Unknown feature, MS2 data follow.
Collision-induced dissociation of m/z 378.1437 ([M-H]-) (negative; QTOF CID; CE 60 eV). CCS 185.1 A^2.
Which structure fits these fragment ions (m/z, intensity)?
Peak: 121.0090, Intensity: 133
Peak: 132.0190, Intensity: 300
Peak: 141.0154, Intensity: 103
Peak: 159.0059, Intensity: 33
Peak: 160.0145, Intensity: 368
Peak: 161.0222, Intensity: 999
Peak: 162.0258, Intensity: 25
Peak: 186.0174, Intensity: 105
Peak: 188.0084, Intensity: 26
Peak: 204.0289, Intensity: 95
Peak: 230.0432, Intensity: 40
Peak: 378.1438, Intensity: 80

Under [M-H]-, neutral M equals 378.1437 + 1.0073 = 379.1510 Da.
Elemental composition C19H20F3N3O2 (+0.6 ppm, RDBE 10), picked from 90 formulas within 10 ppm.
My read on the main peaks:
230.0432 C10H7F3NO2-, loss of C9H12N2
204.0289 C8H5F3NO2-, loss of C11H14N2
186.0174 C8H3F3NO-, loss of C11H16N2O
161.0222 C7H4F3O-, loss of C12H15N3O
159.0059 C7H2F3O-, loss of C12H17N3O
141.0154 C7H3F2O-, loss of C12H16FN3O
121.0090 C7H2FO-, loss of C12H17F2N3O
Observed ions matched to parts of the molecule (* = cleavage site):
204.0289 *N(*)C(=O)c1ccc(C(F)(F)F)cc1O
161.0222 *c1ccc(C(F)(F)F)cc1O
159.0059 *c1ccc(C(F)(F)F)cc1O
Final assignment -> 2-[3-(1-methyl-1H-pyrazol-5-yl)-8-azabicyclo[3.2.1]octane-8-carbonyl]-5-(trifluoromethyl)phenol, C19H20F3N3O2, C12CCC(CC(c3ccnn3C)C1)N2C(=O)c1ccc(C(F)(F)F)cc1O
